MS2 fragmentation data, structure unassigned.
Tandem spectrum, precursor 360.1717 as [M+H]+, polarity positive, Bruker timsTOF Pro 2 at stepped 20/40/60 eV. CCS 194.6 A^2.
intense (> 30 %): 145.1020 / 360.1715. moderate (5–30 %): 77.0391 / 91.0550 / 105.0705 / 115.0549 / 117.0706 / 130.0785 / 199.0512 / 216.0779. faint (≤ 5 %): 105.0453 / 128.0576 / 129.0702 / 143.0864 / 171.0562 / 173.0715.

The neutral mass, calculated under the [M+H]+ assumption, is 360.1717 - 1.0073 = 359.1644 Da.
Searched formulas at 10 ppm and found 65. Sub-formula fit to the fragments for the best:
C19H22FN3O3 -0.3 ppm, 98%
C14H23ClFN7O +2.1 ppm, 97%
C22H21N3O2 +2.9 ppm, 98%
Parsimony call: C22H21N3O2 (+2.9 ppm, RDBE 14) beats C19H22FN3O3, which covers the fragments equally but needs more heteroatom kinds.
Fragment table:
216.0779 C11H10N3O2+, loss of C11H12
199.0512 C11H7N2O2+, loss of C11H15N
145.1020 C11H13+, loss of C11H9N3O2
117.0706 C9H9+, loss of C13H13N3O2
115.0549 C9H7+, loss of C13H15N3O2
Structural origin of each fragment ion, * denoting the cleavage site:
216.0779 *NC(=O)c1ccc(=O)n(-c2ccccc2)n1
199.0512 *C(=O)c1ccc(=O)n(-c2ccccc2)n1
145.1020 *C1CC(C)(C)c2ccccc21
117.0706 *c1ccccc1C(*)(C)C
Answer: C22H21N3O2, CC1(C)CC(NC(=O)c2ccc(=O)n(-c3ccccc3)n2)c2ccccc21
